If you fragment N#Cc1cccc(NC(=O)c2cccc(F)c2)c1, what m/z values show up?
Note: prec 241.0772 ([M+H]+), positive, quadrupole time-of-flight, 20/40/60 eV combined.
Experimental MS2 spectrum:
{74.015, 9}
{75.023, 23}
{95.030, 88}
{117.045, 4}
{123.024, 100}
{145.040, 6}
{241.077, 28}
